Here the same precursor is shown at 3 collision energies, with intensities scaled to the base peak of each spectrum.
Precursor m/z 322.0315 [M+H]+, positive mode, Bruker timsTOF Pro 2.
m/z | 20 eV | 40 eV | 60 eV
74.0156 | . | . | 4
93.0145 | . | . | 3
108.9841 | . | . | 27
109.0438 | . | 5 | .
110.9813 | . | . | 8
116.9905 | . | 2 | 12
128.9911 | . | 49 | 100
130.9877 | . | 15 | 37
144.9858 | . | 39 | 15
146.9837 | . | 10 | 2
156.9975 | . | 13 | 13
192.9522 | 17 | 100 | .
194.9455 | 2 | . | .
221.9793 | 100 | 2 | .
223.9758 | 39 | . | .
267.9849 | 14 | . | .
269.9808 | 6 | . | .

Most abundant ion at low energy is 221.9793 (C7H6ClFNO2S+); at high energy it is 128.9911 (C6H3ClF+).
1. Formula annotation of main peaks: 267.9849 C8H8ClFNO4S+; 221.9793 C7H6ClFNO2S+; 192.9522 C6H3ClFO2S+; 128.9911 C6H3ClF+; 108.9841 C6H2Cl+
2. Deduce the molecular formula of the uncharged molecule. C12H13ClFNO4S
3. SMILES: O=C(O)CN(CC1CC1)S(=O)(=O)c1ccc(F)cc1Cl
